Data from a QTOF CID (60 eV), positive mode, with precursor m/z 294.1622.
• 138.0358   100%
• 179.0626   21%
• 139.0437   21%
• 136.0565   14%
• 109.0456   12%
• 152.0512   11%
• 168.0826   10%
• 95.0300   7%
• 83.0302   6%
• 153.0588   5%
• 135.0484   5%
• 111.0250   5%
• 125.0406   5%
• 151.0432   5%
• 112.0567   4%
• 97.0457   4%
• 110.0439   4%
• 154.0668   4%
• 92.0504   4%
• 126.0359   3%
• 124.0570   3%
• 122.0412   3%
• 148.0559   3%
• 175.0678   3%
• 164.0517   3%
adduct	[M+H]+
neutral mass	293.1540
formula	C15H20FN3O2
rdbe	7
groups	amide; methoxy; primary amine; aniline nitrogen; benzene ring; piperazine; aryl fluoride
smiles	O=C(N1CCN(c2ccc(F)cc2OC)CC1)C1(N)CC1
